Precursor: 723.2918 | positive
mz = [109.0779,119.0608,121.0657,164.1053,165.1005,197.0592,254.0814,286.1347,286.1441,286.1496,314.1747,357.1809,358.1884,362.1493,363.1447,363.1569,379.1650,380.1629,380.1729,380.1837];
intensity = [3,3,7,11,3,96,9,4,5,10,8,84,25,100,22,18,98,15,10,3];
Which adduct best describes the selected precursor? [2M+H]+
Q: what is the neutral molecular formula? C21H19N3O3
Annotated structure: O=C(CNC(=O)c1ccc(Oc2ccccc2)cc1)NCc1ccncc1
Instrument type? Bruker timsTOF Pro 2
Energy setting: stepped 20/40/60 eV
